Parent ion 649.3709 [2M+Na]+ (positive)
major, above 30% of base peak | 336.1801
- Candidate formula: C17H23N5O
- Peak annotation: 336.1801 C17H23N5NaO+
- Instrument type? Bruker timsTOF Pro 2
- Energy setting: 20/40/60 eV combined
- Collision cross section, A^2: 262.7
